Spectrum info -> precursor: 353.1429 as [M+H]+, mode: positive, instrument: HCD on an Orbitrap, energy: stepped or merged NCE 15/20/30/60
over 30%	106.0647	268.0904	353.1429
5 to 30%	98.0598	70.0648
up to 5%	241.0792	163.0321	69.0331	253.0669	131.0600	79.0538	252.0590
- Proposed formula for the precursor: C19H21N4OS+
- The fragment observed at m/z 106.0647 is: C7H8N+
- Loss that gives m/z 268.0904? C4H7NO
- What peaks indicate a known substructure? 70.0648 = pyrrolinium (proline/pyrrolidine immonium)
- Composition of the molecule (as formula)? C19H20N4OS
- Double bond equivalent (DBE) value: 12
- Enter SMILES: CCc1cc2c(Nc3ccc(CN4CCCC4=O)cc3)ncnc2s1
